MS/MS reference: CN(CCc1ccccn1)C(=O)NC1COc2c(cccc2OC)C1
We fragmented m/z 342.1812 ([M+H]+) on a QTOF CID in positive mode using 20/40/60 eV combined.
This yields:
163.085   7 | 137.108   100 | 106.065   38 | 94.066   67 | 78.034   5
Collision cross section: 184.4
